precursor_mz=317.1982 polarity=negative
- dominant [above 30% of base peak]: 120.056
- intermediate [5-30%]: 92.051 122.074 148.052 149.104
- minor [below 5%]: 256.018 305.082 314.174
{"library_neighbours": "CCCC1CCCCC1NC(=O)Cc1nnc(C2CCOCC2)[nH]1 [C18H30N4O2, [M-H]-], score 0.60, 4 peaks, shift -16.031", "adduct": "[M-H]-", "candidate_formulas": "C17H26N4O2 (-0.3 ppm), C12H27ClN8 (+2.4 ppm), C12H26F4N4O (+3.8 ppm), C14H27FN4O3 (-3.9 ppm), C17H31FO2S (+8.2 ppm); 13 CHNOPSFCl formulas within 10 ppm", "formula": "C17H26N4O2", "smiles": "O=C(C1CCCc2[nH]nnc21)N1CCOC(C2CCCCC2)C1", "instrument": "Bruker timsTOF Pro 2", "collision_energy": "60 eV", "ccs": "254.0"}
